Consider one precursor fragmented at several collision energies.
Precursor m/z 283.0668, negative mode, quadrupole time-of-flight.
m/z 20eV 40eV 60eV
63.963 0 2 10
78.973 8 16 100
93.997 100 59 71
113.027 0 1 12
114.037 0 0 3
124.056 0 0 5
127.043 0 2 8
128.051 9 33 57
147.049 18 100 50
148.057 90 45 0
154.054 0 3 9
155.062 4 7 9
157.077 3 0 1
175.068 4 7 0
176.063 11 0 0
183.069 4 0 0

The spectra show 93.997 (CH4NO2S-) as the strongest signal at low energy, with 78.973 (HNO2S-) taking its place at high energy.
Selected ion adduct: [M-H]-. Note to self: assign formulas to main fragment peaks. 176.063 C9H7FN3-; 93.997 CH4NO2S-; 78.973 HNO2S-. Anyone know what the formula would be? C11H13FN4O2S. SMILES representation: Cc1cccc(F)c1-n1cc(CNS(C)(=O)=O)nn1. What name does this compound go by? N-{[1-(2-fluoro-6-methylphenyl)-1H-1,2,3-triazol-4-yl]methyl}methanesulfonamide.
